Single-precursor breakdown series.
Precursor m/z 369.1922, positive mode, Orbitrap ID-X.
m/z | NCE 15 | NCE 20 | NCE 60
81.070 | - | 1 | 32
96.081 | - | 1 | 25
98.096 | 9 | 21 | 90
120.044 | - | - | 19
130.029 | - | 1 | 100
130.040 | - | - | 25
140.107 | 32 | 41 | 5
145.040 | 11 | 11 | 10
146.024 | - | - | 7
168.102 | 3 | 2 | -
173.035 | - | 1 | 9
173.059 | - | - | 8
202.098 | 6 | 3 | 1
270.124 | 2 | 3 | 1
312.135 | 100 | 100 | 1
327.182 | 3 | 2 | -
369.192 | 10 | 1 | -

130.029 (C8H4NO+) becomes the base peak at high energy, while 312.135 (C17H18N3O3+) holds that role at low energy.
So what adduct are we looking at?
[M+H]+
Molecular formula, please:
C20H24N4O3
Please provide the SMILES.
CC(=O)NC(c1nc(-c2ccc(C(=O)NC3CC3)cc2)no1)C1CCCC1
